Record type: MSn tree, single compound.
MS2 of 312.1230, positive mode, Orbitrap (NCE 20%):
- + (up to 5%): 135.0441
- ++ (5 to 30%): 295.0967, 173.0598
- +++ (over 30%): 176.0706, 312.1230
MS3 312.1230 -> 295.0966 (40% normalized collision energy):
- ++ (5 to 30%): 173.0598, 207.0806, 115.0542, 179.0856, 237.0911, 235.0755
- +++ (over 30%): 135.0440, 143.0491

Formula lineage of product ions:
C18H18NO4+ -(H3N)-> C18H15O4+
Question: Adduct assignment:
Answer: [M+H]+
Question: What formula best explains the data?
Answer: C18H17NO4
Question: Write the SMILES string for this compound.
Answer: c1cc2c(cc1CC1NCCc3cc4c(cc31)OCO4)OCO2
